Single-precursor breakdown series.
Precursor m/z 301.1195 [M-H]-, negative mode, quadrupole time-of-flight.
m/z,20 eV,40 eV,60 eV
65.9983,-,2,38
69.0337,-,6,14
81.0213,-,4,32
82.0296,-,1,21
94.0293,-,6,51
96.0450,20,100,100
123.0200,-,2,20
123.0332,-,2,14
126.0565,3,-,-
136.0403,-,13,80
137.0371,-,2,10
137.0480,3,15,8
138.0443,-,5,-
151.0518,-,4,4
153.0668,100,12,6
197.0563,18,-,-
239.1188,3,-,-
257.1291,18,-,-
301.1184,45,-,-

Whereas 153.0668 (C7H9N2O2-) is the most intense fragment under gentle conditions, 96.0450 (C5H6NO-) prevails under harsh ones.
fragments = 257.1291 C15H17N2O2-; 197.0563 C8H9N2O4-; 153.0668 C7H9N2O2-; 137.0480 C7H7NO2-; 136.0403 C7H6NO2-; 123.0332 C6H5NO2-; 96.0450 C5H6NO-; 94.0293 C5H4NO-
formula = C16H18N2O4
name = 2-[1-(3,5-dimethyl-1,2-oxazol-4-yl)-N-(2-phenylethyl)formamido]acetic acid
smiles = Cc1noc(C)c1C(=O)N(CCc1ccccc1)CC(=O)O
